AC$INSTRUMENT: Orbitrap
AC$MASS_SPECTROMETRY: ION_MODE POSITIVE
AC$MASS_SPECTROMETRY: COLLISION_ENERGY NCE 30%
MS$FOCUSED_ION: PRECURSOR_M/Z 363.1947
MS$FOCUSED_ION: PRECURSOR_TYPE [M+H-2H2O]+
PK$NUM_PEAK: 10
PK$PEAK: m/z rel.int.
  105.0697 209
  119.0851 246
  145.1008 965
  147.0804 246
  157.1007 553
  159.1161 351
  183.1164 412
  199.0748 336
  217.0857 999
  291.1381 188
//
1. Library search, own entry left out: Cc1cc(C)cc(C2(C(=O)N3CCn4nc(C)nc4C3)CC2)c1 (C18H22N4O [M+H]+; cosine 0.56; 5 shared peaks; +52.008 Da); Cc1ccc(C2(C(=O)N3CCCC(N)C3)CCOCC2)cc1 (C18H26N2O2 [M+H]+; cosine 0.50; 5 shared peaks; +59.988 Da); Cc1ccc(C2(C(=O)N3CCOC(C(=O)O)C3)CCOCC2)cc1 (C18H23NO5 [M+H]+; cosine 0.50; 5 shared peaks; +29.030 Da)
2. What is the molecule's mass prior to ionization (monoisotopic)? 398.2093
3. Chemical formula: C24H30O5
4. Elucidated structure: CC#CCC(C)C(O)C=CC1C(O)CC2Oc3c(CCCC(=O)O)cccc3C21
5. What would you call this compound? beraprost
